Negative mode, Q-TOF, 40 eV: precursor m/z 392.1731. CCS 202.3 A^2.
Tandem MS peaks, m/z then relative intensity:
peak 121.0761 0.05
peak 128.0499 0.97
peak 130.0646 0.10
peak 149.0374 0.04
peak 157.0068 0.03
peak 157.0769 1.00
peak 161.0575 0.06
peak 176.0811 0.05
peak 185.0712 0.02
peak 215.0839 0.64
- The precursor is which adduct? [M-H]-
- From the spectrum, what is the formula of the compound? C21H23N5O3
- Compound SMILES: c1cccc2cc(CNC(=O)C3OCC(=O)N(CC)C3c3cnn(C)c3)cnc12
- Title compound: rac-(2R,3S)-4-ethyl-3-(1-methyl-1H-pyrazol-4-yl)-5-oxo-N-[(quinolin-3-yl)methyl]morpholine-2-carboxamide
